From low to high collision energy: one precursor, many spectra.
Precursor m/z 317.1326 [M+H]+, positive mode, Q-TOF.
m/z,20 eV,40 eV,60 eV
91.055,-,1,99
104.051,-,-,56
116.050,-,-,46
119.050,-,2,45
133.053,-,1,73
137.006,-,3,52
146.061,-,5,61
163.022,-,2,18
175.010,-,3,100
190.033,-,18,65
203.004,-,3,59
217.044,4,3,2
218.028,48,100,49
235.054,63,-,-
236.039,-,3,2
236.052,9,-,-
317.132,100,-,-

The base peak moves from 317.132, C17H21N2O2S+, at the lowest energy to 175.010, C9H5NOS+, at the highest.
Question: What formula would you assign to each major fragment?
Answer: 235.054 C11H11N2O2S+, 218.028 C11H8NO2S+, 203.004 C10H5NO2S+, 190.033 C10H8NOS+, 175.010 C9H5NOS+, 91.055 C7H7+
Question: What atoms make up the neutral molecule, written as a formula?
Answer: C17H20N2O2S
Question: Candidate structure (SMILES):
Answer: COc1ccccc1-c1nc(C(=O)NC2CCCCC2)cs1
